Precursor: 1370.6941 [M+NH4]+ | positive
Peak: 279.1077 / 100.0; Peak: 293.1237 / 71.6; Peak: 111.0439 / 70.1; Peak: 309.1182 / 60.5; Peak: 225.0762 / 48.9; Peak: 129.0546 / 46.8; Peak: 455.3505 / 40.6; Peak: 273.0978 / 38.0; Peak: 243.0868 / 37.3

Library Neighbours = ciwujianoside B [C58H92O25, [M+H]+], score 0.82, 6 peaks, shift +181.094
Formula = C64H104O30
Rdbe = 13
Smiles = CC1OC(OC2C(OC3CCC4(C)C(CCC5(C)C4CC=C4C6CC(C)(C)CCC6(C(=O)OC6OCC(O)C(O)C6OC6OC(C)C(OC7OC(CO)C(O)C(O)C7O)C(O)C6O)C(O)CC45C)C3(C)C)OC(CO)C(OC3OCC(O)C(O)C3O)C2O)C(O)C(O)C1O
Name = Helianthoside 2
Instrument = Orbitrap ID-X
Collision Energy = NCE 20%
